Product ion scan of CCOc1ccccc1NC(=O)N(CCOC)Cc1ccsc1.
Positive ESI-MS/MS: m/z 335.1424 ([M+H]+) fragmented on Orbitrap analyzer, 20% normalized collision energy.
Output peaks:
              m/z RelativeIntensity
           44.049                24
           76.076               131
           97.010               999
          150.091               142
          172.079               263
          198.058                23
          234.095               273
